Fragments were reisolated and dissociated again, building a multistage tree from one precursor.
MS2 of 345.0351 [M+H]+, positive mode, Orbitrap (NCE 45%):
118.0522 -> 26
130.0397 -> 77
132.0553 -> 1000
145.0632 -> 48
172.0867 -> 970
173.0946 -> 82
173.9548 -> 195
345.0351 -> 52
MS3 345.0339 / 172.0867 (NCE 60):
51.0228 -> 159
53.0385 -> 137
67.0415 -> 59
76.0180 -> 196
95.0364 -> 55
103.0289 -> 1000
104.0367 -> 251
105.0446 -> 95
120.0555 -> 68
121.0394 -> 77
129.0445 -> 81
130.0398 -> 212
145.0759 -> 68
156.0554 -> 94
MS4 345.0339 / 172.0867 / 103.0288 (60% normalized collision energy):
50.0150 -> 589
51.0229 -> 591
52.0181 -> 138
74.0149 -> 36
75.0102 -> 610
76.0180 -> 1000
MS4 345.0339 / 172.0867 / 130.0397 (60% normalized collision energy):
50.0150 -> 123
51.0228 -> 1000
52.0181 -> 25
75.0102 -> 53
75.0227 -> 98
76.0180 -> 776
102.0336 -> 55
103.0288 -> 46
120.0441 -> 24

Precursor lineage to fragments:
C15H14BrN4O+, minus C5H4BrNO gives C10H10N3+, minus C4H7N gives C6H3N2+
C15H14BrN4O+, minus C5H4BrNO gives C10H10N3+, minus C3H6 gives C7H4N3+
Question: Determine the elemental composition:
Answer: C15H13BrN4O
Question: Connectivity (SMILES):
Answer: c1cncc(Br)c1OC1CCN(c2ccnc(C#N)c2)C1
